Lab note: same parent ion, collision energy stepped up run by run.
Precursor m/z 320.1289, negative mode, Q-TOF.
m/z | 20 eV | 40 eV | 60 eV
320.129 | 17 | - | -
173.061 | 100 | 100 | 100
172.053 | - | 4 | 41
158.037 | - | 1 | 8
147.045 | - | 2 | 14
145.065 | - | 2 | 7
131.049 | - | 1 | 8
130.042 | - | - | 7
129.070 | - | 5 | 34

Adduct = [M-H]-
Fragments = 173.061 C11H9O2-, 172.053 C11H8O2-, 129.070 C10H9-
Formula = C20H19NO3
Name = N-(2,6-dimethylphenyl)-5,7-dimethyl-4-oxo-4H-chromene-2-carboxamide
Smiles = Cc1cc(C)c2c(=O)cc(C(=O)Nc3c(C)cccc3C)oc2c1
